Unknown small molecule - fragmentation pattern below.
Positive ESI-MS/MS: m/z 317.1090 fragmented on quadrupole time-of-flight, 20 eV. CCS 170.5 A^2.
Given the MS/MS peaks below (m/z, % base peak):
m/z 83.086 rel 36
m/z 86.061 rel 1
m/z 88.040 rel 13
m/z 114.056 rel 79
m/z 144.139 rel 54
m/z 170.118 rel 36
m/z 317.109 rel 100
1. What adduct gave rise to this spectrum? [M+H]+
2. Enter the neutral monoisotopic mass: 316.1012
3. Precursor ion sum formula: C14H22ClN2O2S+
4. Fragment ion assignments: 170.118 C9H16NO2+, 144.139 C8H18NO+, 114.056 C5H8NO2+, 88.040 C3H6NO2+, 83.086 C6H11+
5. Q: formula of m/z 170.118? C9H16NO2+
6. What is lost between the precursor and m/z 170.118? C5H6ClNS
7. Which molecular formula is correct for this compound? C14H21ClN2O2S
8. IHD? 5
9. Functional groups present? urea, morpholine, thiophene, aryl chloride
10. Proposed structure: Cc1csc(Cl)c1NC(=O)N1CCOCC1CC(C)C
